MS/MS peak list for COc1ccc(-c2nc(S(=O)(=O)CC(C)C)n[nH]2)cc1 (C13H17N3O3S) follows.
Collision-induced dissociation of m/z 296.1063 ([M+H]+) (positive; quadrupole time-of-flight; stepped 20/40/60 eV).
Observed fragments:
134.061 999
296.107 714 C13H18N3O3S+
135.049 266
119.037 139
91.043 99
77.040 70 C6H5+
222.034 59 C9H8N3O2S+
176.082 42 C9H10N3O+
107.050 41 C7H7O+
92.027 30
133.064 23
